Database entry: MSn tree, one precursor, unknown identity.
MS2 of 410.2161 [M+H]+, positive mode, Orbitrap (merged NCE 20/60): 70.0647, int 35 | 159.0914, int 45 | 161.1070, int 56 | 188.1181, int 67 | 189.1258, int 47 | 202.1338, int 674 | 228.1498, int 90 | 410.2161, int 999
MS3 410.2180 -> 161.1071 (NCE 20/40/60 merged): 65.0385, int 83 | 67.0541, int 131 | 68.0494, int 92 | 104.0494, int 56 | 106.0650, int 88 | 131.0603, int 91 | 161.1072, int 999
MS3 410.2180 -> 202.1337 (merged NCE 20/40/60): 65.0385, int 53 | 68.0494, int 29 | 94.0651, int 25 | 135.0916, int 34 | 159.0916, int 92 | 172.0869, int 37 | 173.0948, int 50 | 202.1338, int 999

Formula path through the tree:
C20H27F3N5O+ -(C10H14F3N3O)-> C10H13N2+
C20H27F3N5O+ -(C8H11F3N2O)-> C12H16N3+
Question: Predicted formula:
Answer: C20H26F3N5O
Question: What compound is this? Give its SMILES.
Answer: O=C1C(N2CCN(c3nc(C4CC4)nc4c3CCC4)CC2)CCN1CC(F)(F)F
